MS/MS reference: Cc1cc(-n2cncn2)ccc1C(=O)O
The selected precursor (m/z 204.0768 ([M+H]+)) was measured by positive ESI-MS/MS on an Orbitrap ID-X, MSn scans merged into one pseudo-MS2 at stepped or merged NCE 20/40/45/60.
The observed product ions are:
W [<5%]: 65.0385 / 70.0396 [C2H4N3+] / 105.0445 / 118.0649 / 133.0758
M [5-30%]: 51.0229 / 77.0384 [C6H5+] / 79.0539 [C6H7+] / 91.0541 [C7H7+] / 95.0490 [C6H7O+] / 118.0524
S [>30%]: 204.0767 [C10H10N3O2+]
